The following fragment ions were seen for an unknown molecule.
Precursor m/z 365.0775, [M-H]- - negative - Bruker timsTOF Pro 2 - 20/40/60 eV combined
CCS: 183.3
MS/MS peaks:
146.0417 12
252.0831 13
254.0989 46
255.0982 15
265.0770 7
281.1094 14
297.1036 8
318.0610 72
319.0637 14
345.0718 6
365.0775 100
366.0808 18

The [M-H]- assignment implies a neutral mass of 365.0775 + 1.0073 = 366.0848 Da.
Formula: C17H16F2N2O3S, -0.5 ppm, RDBE 10 (one of 154 candidates at 10 ppm).
Given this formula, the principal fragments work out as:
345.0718 C17H14FN2O3S-, loss of hydrogen fluoride (FH)
318.0610 C16H13FNO3S-, loss of CH2FN
254.0989 C16H13FNO-, loss of CH2FNO2S
252.0831 C16H11FNO-, loss of CH4FNO2S
146.0417 C9H5FN-, loss of C8H10FNO3S
The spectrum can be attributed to 2-fluoro-5-(6-fluoro-1,2,3,4-tetrahydroquinoline-1-carbonyl)-N-methylbenzene-1-sulfonamide, C17H16F2N2O3S, CNS(=O)(=O)c1cc(C(=O)N2CCCc3cc(F)ccc32)ccc1F.
